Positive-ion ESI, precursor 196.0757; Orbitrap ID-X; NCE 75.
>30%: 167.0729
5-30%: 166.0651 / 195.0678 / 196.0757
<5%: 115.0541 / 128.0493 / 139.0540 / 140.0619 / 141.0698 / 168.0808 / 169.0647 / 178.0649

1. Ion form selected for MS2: [M+H]+
2. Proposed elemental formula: C13H9NO
3. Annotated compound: acridone
4. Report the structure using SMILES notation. O=c1c2ccccc2[nH]c2ccccc12
5. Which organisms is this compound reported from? Thamnosma montana
